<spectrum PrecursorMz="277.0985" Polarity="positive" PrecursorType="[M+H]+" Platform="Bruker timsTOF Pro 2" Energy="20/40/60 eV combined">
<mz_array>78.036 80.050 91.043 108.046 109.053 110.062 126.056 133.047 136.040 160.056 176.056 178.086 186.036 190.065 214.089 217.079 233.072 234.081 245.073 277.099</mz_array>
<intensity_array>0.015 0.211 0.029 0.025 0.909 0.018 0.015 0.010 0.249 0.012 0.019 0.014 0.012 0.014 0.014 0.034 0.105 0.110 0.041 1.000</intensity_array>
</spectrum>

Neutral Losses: CH4O (methanol) to 245.073
Formula: C14H13FN2O3
Groups: amide, methoxy, benzene ring, pyridine, aryl fluoride
Smiles: COc1cc(F)ccc1NC(=O)c1ccn(C)c(=O)c1
